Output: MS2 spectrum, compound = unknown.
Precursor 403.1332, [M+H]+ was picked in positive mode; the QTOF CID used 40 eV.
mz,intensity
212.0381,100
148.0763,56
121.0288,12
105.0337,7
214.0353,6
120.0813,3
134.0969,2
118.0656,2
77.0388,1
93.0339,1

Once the [M+H]+ adduct is accounted for, M = 403.1332 - 1.0073 = 402.1259 Da.
Formula: C20H22N2O5S, +2.4 ppm, RDBE 11 (one of 177 candidates at 10 ppm).
Diagnostic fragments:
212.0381 C9H10NO3S+, loss of C11H13NO2
148.0763 C9H10NO+, loss of C11H13NO4S
121.0288 C7H5O2+, loss of C13H18N2O3S
105.0337 C7H5O+, loss of C13H18N2O4S; benzoyl
The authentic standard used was 2-oxo-2-(1,2,3,4-tetrahydroquinolin-1-yl)ethyl 4-(ethylsulfamoyl)benzoate, C20H22N2O5S, SMILES c1cc(S(=O)(=O)NCC)ccc1C(=O)OCC(=O)N1CCCc2ccccc21.
